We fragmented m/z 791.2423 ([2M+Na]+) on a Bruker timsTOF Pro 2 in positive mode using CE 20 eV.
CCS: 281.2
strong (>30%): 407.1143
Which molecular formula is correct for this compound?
C19H20N4O3S
